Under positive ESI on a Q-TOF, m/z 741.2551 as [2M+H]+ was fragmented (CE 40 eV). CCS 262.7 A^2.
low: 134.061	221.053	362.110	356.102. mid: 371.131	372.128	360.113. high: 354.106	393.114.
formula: C19H16F2N4O2
smiles: Cc1cn(-c2c(F)cccc2F)nc1C(=O)NCc1cccc(C(N)=O)c1
